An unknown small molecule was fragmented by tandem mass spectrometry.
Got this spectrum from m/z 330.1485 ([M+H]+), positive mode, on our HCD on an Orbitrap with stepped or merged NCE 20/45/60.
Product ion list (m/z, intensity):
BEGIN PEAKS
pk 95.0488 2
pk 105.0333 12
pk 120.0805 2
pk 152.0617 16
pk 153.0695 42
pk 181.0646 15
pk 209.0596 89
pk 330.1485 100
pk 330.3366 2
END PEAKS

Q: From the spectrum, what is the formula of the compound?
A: C22H19NO2
Q: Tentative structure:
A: CCc1ccccc1NC(=O)c1ccc(C(=O)c2ccccc2)cc1
Q: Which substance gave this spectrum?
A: 4-benzoyl-N-(2-ethylphenyl)benzamide
